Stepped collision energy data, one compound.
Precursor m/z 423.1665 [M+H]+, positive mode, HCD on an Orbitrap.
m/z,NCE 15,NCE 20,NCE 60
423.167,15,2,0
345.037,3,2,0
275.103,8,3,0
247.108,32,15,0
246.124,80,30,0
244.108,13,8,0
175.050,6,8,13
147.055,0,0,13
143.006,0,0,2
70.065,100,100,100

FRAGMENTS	247.108 C13H15N2O3+, 246.124 C13H16N3O2+, 244.108 C13H14N3O2+, 175.050 C9H7N2O2+, 147.055 C8H7N2O+, 70.065 C4H8N+
FORMULA	C22H22N4O5
SMILES	COc1ccc(-c2noc(C3CCCN3C(=O)Nc3ccc4c(c3)OCCO4)n2)cc1
